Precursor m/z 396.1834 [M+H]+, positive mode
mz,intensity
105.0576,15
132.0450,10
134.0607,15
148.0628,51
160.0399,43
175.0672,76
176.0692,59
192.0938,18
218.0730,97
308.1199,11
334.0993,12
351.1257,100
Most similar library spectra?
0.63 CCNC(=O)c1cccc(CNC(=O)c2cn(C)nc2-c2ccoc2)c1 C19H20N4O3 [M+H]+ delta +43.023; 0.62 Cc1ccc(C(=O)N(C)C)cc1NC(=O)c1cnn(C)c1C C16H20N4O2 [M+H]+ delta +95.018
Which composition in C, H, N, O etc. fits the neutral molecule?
C21H22FN5O2
What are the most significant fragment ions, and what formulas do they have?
351.1257 C19H16FN4O2+; 334.0993 C19H13FN3O2+; 308.1199 C18H15FN3O+; 218.0730 C11H9FN3O+; 192.0938 C10H11FN3+; 176.0692 C10H10NO2+; 175.0672 C10H8FN2+; 160.0399 C9H6NO2+
Which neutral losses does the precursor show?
C2H7N (dimethylamine or ethylamine) to 351.1257
Compound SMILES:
CN(C)C(=O)c1ccc(CNC(=O)NCc2ccc(-n3ccnc3)c(F)c2)cc1
Instrument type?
Bruker timsTOF Pro 2
Which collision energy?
40 eV
Collision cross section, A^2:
186.7
